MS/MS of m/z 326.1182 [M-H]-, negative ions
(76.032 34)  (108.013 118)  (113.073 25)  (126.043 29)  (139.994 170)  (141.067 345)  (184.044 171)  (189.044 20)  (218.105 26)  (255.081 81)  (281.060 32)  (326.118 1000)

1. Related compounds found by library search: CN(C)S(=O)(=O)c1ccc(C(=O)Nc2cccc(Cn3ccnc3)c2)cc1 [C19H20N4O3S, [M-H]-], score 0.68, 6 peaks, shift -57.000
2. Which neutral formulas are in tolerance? C14H21N3O4S (+0.6 ppm), C17H18ClN5 (+1.2 ppm), C10H14F5N7 (+7.3 ppm), C11H23Cl2N5O2 (+7.9 ppm), C12H20F3N3O2S (+8.1 ppm); 50 CHNOPSFCl formulas within 10 ppm
3. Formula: C14H21N3O4S
4. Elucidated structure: CN(C)S(=O)(=O)c1ccc(C(=O)NC(C)C(=O)NCC)cc1
5. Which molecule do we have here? 2-{[4-(dimethylsulfamoyl)phenyl]formamido}-N-ethylpropanamide
6. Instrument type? Bruker timsTOF Pro 2
7. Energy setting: stepped 20/40/60 eV
8. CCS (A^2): 181.8
